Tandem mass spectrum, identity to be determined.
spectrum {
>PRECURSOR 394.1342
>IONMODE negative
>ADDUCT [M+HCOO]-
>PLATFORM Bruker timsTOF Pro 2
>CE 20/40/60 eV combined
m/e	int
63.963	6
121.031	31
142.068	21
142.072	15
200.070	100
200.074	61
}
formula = C18H23NO4S
smiles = CC(C)(C)S(=O)(=O)CCNC(=O)COc1ccc2ccccc2c1
